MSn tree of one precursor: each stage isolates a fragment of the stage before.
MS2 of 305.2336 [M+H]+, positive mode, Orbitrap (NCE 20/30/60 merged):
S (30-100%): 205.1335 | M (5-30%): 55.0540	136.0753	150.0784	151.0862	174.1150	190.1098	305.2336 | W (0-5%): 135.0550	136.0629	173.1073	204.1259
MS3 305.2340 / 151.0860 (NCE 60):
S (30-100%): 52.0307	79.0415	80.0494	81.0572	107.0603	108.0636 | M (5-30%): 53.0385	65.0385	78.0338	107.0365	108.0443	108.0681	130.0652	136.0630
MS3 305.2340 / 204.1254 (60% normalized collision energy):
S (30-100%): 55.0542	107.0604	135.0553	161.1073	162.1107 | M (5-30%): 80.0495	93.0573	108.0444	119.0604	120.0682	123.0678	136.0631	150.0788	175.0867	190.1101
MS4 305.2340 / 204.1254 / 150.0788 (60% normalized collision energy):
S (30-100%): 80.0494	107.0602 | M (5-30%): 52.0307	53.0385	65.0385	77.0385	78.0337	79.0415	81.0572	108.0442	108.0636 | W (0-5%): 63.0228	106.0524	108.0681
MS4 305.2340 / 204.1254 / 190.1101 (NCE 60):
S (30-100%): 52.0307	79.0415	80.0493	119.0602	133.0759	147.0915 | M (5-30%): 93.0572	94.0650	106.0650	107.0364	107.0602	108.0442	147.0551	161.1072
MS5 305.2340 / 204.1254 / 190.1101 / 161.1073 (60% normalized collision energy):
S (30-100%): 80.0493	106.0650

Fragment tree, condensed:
C17H29N4O+, minus C9H18N2 gives C8H11N2O+
C17H29N4O+, minus C5H13N2 gives C12H16N2O+, minus C4H6 gives C8H10N2O+
C17H29N4O+, minus C5H13N2 gives C12H16N2O+, minus CH2 gives C11H14N2O+, minus CHO gives C10H13N2+
- Predicted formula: C17H28N4O
- Compound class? Piperidines / Phenylpiperidines
- Structure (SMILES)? C1CN(c2ccc(N)c(OC)c2)CCC1N1CCN(C)CC1
